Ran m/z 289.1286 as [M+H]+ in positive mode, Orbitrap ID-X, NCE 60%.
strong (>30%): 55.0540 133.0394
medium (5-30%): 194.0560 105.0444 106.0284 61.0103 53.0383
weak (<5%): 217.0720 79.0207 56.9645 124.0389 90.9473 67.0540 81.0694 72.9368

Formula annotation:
C14H16N4O3
Structural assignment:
CN(CC1CC1)C(=O)c1ccc2c(=O)[nH]c(=O)n(C)c2n1
